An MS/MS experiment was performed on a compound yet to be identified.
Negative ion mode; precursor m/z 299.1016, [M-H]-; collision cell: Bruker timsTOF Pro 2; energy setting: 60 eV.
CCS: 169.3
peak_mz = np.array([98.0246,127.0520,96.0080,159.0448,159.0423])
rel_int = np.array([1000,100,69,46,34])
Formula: C14H15F3N2O2
Smiles: Cc1cc(C(F)(F)F)ccc1CNC(=O)C1CNC(=O)C1
Name: N-{[2-methyl-4-(trifluoromethyl)phenyl]methyl}-5-oxopyrrolidine-3-carboxamide
